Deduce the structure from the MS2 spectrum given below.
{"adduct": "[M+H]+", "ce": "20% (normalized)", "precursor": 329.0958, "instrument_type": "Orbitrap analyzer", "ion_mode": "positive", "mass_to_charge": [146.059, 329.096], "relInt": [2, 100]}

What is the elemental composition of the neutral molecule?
C15H10F2N6O
Deduced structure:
C(c1ccc(F)c(F)c1)n1nc2c(-n3ccnc3)nccn2c1=O
